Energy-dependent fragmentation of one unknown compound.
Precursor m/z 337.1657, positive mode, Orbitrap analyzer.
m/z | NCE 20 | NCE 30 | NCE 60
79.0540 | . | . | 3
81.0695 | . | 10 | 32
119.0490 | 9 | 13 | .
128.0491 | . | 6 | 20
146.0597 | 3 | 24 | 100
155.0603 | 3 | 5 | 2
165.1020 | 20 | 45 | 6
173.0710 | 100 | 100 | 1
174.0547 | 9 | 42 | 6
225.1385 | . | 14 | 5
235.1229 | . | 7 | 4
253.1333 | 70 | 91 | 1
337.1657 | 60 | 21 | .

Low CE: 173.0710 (C10H9N2O+) most intense. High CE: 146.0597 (C9H8NO+) most intense.
Adduct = [M+H]+
Formula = C19H20N4O2
Smiles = Cc1noc(C2(NC(=O)c3ccc4ccccc4n3)CCCCC2)n1
